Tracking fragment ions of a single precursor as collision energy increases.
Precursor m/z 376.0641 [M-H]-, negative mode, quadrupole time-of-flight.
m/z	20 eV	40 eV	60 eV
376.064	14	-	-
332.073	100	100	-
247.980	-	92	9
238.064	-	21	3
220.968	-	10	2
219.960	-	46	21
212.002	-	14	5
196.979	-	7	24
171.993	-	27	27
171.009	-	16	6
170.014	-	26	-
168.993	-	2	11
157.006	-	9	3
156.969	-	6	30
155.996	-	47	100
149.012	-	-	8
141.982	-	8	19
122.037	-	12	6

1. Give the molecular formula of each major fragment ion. 332.073 C14H19ClNO4S-, 247.980 C8H7ClNO4S-, 219.960 C7H5ClO4S-, 212.002 C8H6NO4S-
2. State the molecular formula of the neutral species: C15H20ClNO6S
3. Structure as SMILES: O=S(=O)(c1cc(OC)c(OC)cc1Cl)N1CCCCC1CC(=O)O
